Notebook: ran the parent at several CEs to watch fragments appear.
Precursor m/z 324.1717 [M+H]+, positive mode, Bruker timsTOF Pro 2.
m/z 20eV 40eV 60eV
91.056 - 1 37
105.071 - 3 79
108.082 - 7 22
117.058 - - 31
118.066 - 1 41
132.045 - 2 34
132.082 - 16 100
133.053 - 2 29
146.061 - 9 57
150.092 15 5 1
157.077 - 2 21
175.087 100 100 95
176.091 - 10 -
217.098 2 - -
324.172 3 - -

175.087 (C10H11N2O+) rules the low-energy spectrum, and 132.082 (C9H10N+) rules the high-energy one.
Question: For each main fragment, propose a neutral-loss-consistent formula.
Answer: 175.087 C10H11N2O+, 157.077 C10H9N2+, 150.092 C9H12NO+, 146.061 C9H8NO+, 133.053 C8H7NO+, 132.082 C9H10N+, 132.045 C8H6NO+, 118.066 C8H8N+
Question: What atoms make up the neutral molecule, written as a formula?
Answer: C19H21N3O2
Question: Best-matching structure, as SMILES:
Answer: Cc1ccccc1NC(=O)CC(C)Nc1ccc2c(c1)C(=O)NC2
